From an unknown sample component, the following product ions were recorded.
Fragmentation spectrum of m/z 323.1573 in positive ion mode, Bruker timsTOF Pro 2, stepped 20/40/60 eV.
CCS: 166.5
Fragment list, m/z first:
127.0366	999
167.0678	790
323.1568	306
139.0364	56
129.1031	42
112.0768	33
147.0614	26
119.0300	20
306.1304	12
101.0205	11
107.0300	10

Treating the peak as [M+H]+ leaves a neutral of 323.1573 - 1.0073 = 322.1500 Da.
Got 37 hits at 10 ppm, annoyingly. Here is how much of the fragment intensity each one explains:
C12H26N4O2S2 +0.9 ppm, 98%
C17H20F2N2O2 +2.3 ppm, 100%
C10H17F3N8O +7.1 ppm, 98%
Preferred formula C17H20F2N2O2 -- +2.3 ppm, RDBE 8, strongest fragment support.
Here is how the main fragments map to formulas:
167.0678 C10H9F2+, loss of C7H12N2O2
139.0364 C8H5F2+, loss of C9H16N2O2
129.1031 C6H13N2O+, loss of C11H8F2O
127.0366 C7H5F2+, loss of C10H16N2O2
112.0768 C6H10NO+, loss of C11H11F2NO
Putative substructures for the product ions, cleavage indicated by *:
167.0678 *C1(c2c(F)cccc2F)CCC1
129.1031 *N1CC(C)C(C(N)=O)C1
Taken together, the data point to CC1CN(C(=O)C2(c3c(F)cccc3F)CCC2)CC1C(N)=O (C17H20F2N2O2).
